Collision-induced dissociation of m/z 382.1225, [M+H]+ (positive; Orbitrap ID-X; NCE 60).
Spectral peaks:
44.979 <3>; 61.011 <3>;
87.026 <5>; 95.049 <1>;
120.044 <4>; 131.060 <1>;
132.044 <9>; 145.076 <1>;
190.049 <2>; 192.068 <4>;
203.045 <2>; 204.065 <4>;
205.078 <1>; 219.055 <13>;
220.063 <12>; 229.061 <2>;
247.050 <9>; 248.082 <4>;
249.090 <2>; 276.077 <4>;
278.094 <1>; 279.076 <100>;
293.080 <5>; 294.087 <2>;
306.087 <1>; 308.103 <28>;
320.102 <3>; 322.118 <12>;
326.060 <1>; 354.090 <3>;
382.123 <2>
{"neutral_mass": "381.1147", "precursor_ion": "C20H20N3O3S+", "fragments": "322.118 C18H16N3O3+; 308.103 C17H14N3O3+; 279.076 C16H11N2O3+; 220.063 C14H8N2O+; 219.055 C14H7N2O+", "formula": "C20H19N3O3S", "rdbe": "13", "groups": "ester, methoxy, aniline nitrogen, thioether, benzene ring, pyrimidine", "smiles": "COC(=O)c1ccc2c(=O)n(-c3ccccc3)c(N3CCSCC3)nc2c1"}
